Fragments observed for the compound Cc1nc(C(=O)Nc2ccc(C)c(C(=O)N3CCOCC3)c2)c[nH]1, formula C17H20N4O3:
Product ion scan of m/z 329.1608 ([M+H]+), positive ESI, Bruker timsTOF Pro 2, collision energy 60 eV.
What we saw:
{"x": [77.039, 79.055, 81.045, 89.039, 106.066, 109.040, 134.061, 145.076],
 "relInt": [3, 3, 26, 3, 26, 100, 6, 3],
 "assignment": ["C6H5+", "", "C4H5N2+", "C7H5+", "C7H8N+", "C5H5N2O+", "C8H8NO+", "C9H9N2+"]}
